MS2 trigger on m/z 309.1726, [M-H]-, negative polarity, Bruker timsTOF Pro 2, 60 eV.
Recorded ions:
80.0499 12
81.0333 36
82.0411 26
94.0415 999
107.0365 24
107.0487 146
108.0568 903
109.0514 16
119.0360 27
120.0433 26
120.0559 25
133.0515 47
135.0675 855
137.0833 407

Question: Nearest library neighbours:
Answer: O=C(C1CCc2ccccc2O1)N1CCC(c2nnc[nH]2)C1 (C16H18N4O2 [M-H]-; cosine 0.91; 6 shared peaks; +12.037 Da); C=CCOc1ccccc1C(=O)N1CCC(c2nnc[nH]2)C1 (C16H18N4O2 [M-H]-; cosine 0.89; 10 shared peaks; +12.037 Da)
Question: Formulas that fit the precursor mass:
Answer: C18H22N4O (+1.7 ppm), C14H27FO6 (+2.3 ppm), C18H30S2 (+3.2 ppm), C10H26N6O3S (+3.8 ppm), C14H28ClFN2O2 (-7.9 ppm); 23 CHNOPSFCl formulas within 10 ppm
Question: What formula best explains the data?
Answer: C18H22N4O
Question: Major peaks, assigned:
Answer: 135.0675 C6H7N4-, 108.0568 C5H6N3-, 94.0415 C4H4N3-
Question: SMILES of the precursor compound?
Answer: O=C(N1CCC(c2nnc[nH]2)C1)C1(CCc2ccccc2)CC1
